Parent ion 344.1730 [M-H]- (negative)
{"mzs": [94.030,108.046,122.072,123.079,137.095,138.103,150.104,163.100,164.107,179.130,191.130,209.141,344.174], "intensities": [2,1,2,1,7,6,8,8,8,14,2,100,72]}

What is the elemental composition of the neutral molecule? C17H23N5O3
Determine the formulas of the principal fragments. 209.141 C10H17N4O-, 179.130 C9H15N4-, 163.100 C8H11N4-, 150.104 C8H12N3-, 138.103 C7H12N3-
Structural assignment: CC(C)(C)c1n[nH]c(C2CN(C(=O)Cn3ccccc3=O)CCO2)n1
Instrument: Bruker timsTOF Pro 2
Which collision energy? 20/40/60 eV combined
Collision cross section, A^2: 183.0
